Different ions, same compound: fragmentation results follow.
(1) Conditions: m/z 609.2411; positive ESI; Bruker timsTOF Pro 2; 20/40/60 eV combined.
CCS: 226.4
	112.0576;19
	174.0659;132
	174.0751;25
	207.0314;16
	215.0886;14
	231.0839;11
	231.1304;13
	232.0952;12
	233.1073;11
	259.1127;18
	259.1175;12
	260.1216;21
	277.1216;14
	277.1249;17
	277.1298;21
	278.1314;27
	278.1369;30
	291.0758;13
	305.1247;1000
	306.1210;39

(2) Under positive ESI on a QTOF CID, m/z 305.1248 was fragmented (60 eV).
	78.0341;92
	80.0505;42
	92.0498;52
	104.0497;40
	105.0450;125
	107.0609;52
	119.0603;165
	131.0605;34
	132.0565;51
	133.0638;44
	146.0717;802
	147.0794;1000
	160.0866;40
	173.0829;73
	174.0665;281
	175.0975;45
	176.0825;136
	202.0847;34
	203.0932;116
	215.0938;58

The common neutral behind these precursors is 304.1169 from 609.2411 as [2M+H]+; 304.1175 from 305.1248 as [M+H]+.
FORMULA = C14H16N4O4
FRAGMENTS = from the [M+H]+ precursor, 203.0932 C10H11N4O+; 176.0825 C9H10N3O+; 174.0665 C9H8N3O+; 146.0717 C8H8N3+; 78.0341 C5H4N+
SMILES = Cc1nn(C)c2ncc(C(=O)NC3CCOC3C(=O)O)cc12
